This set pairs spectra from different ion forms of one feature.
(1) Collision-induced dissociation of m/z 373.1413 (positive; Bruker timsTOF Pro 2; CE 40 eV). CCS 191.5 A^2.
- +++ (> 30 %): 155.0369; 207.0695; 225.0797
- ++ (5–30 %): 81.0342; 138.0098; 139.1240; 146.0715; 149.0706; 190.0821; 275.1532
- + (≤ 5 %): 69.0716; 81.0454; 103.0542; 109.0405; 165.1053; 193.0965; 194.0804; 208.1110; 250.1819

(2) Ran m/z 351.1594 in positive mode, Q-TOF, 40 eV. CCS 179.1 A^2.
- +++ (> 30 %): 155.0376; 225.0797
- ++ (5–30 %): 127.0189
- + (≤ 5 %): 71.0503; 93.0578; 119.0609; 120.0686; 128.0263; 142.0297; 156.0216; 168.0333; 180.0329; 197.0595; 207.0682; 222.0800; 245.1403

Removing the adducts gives 350.1521 from 373.1413 as [M+Na]+, 350.1521 from 351.1594 as [M+H]+.
Formula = C17H23ClN4O2
Fragments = from the [M+Na]+ precursor, 225.0797 C11H14ClN2O+; 207.0695 C11H12ClN2+; 155.0369 C7H8ClN2+; 149.0706 C8H9N2O+; 138.0098 C7H5ClN+
Smiles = CCCC(=O)Nc1ccc(Cl)c(NCc2noc(C(C)(C)C)n2)c1
